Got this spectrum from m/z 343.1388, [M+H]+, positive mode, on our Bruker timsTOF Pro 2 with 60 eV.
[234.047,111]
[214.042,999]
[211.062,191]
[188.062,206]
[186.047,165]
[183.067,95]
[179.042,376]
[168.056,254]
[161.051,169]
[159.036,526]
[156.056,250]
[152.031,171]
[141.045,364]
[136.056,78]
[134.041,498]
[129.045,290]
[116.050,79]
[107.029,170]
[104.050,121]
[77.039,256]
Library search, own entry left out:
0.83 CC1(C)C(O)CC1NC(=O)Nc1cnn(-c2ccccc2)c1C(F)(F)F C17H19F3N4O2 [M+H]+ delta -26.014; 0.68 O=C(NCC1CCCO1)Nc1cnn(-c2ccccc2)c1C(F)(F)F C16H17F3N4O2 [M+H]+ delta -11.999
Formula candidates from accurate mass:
C16H22O8 (+0.2 ppm), C15H17F3N4O2 (+3.4 ppm), C17H23FO4S (+4.1 ppm), C20H17F3N2 (-8.4 ppm); 66 CHNOPSFCl formulas within 10 ppm
What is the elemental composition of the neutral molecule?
C15H17F3N4O2
Which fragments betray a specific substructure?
77.039 = phenyl
Which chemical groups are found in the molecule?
alcohol; urea; benzene ring; pyrazole; trifluoromethyl
Which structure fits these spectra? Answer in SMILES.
CC(C)(CO)NC(=O)Nc1cnn(-c2ccccc2)c1C(F)(F)F
Any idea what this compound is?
3-(1-hydroxy-2-methylpropan-2-yl)-1-[1-phenyl-5-(trifluoromethyl)-1H-pyrazol-4-yl]urea
